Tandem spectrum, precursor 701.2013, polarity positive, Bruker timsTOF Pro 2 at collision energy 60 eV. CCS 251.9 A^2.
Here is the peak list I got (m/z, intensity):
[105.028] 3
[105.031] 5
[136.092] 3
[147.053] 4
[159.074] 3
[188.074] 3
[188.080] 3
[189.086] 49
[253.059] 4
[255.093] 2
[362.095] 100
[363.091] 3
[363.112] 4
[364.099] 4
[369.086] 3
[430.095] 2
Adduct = [2M+Na]+
Formula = C15H18FN3O3S
Fragments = 147.053 C6H8N2NaO+
Groups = sulfonamide, benzene ring, pyrazole, aryl fluoride
Smiles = Cc1ccc(S(=O)(=O)Nc2ccnn2C2CCCOC2)c(F)c1
